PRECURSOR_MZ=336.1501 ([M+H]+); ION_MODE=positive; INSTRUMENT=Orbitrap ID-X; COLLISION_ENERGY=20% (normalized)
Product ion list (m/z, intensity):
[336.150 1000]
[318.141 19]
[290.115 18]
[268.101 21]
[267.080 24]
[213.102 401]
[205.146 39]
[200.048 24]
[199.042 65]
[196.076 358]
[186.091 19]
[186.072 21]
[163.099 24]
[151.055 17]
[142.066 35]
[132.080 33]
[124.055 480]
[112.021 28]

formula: C20H18FN3O
rdbe: 13
groups: amide; benzene ring; pyridine; aryl fluoride
smiles: Cc1cccc(-c2cncc(C(=O)NC(C)c3ncccc3F)c2)c1
